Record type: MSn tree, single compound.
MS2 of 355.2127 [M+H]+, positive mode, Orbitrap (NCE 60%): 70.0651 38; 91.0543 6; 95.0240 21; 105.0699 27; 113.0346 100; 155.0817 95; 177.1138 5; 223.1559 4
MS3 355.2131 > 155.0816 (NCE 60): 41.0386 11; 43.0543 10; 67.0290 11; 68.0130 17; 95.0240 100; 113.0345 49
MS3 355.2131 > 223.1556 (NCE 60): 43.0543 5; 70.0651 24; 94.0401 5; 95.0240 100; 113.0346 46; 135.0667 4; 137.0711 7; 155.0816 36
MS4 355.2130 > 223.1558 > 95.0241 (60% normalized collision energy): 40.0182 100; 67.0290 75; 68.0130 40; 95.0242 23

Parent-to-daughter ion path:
C20H27N4O2+ -(C13H16N2)-> C7H11N2O2+
C20H27N4O2+ -(C9H8O)-> C11H19N4O+ -(C7H16N2)-> C4H3N2O+
Formula: C20H26N4O2
Smiles: CC(C)n1cnc(C(=O)NC2CCN(C(=O)CCc3ccccc3)C2)c1
